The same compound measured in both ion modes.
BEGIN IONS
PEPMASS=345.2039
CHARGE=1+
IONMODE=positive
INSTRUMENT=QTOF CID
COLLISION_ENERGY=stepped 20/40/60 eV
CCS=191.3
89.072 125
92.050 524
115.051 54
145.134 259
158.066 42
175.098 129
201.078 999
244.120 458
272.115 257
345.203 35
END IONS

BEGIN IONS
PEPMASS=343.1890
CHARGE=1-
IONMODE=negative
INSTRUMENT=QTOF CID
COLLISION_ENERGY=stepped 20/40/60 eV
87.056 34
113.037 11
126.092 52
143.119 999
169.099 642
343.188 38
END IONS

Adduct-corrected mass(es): 344.1966 from 345.2039 as [M+H]+; 344.1963 from 343.1890 as [M-H]-.
- Elemental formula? C17H24N6O2
- Which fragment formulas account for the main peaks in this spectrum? from the [M-H]- precursor, 169.099 C8H13N2O2-, 143.119 C7H15N2O-, 126.092 C7H12NO-, 87.056 C3H7N2O-
- SMILES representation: c1c(NC(=O)NC(C)C(=O)NC(C)(C)C)cnn1Cc1ccccn1
